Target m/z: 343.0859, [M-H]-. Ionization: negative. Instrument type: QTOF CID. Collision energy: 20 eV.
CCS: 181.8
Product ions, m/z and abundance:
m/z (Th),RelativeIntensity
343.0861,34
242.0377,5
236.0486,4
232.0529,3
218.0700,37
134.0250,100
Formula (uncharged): C18H17ClN2O3. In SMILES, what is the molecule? c1c(Cl)cccc1COc1ccccc1NC(=O)C1CCC(=O)N1.
